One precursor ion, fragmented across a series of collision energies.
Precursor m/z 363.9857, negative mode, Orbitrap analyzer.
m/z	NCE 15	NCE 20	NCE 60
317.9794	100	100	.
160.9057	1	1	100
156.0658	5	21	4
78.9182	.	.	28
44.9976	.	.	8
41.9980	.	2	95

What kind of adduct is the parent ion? [M+HCOO]-. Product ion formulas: 317.9794 C11H13BrNO3S-, 78.9182 Br-, 41.9980 CNO-. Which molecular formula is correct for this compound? C11H14BrNO3S. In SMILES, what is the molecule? O=C(NCC1(O)CCOCC1)c1cc(Br)cs1.
